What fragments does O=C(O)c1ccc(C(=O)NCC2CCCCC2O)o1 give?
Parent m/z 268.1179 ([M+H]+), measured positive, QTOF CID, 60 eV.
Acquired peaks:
large | 139.004 [C6H3O4+]	95.014 [C5H3O2+]
medium | 93.070 [C7H9+]	95.086 [C7H11+]	79.055 [C6H7+]
small | 67.018 [C4H3O+]	67.054 [C5H7+]	77.041
Ion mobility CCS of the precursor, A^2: 235.6
